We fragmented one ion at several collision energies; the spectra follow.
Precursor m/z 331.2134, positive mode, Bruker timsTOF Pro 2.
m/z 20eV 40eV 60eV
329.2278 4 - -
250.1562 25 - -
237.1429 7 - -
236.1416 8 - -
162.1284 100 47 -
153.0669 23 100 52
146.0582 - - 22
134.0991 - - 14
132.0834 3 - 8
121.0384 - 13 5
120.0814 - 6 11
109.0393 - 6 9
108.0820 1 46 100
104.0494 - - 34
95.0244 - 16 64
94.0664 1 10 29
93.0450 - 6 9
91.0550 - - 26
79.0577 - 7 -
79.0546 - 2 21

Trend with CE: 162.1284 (C11H16N+) dominant early, 108.0820 (C7H10N+) dominant late.
Ionized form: [M+H]+
Q: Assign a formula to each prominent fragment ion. 250.1562 C13H20N3O2+, 162.1284 C11H16N+, 153.0669 C7H9N2O2+, 121.0384 C6H5N2O+, 120.0814 C8H10N+, 108.0820 C7H10N+, 104.0494 C7H6N+, 95.0244 C4H3N2O+
Based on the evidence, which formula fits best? C18H26N4O2
Enter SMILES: COCCn1ccc(C(=O)N2CCCCCC2c2cccn2C)n1
